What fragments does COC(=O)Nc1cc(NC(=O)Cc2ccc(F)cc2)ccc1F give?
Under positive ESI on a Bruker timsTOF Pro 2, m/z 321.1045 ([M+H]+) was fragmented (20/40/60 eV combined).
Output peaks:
m=83.029 h=12; m=98.040 h=9; m=105.045 h=3 = C6H5N2+; m=109.045 h=92 = C7H6F+; m=110.043 h=18; m=111.048 h=14 = C6H6FN+; m=125.052 h=8 = C6H6FN2+; m=133.040 h=4 = C7H5N2O+; m=153.046 h=46 = C7H6FN2O+; m=166.069 h=3; m=289.079 h=100 = C15H11F2N2O2+; m=321.105 h=23 = C16H15F2N2O3+
CCS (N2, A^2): 174.1
